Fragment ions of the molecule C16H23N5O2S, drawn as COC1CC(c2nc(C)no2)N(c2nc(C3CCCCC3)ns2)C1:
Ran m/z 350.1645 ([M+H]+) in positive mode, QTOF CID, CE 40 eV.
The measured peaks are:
High (above 30% of base peak): 125.017 [C5H5N2S+] 234.106 [C12H16N3S+] 266.132 [C13H20N3OS+]
Mid (5-30%): 110.096 157.043
Low (below 5%): 98.006 98.060 [C5H8NO+] 142.069 236.122 [C12H18N3S+] 350.166 [C16H24N5O2S+]
